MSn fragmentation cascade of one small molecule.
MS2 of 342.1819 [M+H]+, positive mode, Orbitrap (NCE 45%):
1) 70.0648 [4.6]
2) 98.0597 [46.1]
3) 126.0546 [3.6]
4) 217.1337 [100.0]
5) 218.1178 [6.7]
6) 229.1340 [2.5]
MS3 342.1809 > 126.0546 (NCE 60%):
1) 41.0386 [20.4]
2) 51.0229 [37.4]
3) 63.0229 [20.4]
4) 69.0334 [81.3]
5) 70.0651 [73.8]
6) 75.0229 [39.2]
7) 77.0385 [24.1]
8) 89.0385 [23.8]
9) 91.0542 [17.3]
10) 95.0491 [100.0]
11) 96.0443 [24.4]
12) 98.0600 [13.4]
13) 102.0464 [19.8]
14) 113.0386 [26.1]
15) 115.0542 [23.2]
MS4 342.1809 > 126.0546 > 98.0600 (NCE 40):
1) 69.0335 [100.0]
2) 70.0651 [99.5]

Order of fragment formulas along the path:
C19H24N3O3+ -(C13H16N2O)-> C6H8NO2+ -(CO)-> C5H8NO+
formula	C19H23N3O3
name	Coluracetam
smiles	Cc1oc2nc3c(c(NC(=O)CN4CCCC4=O)c2c1C)CCCC3
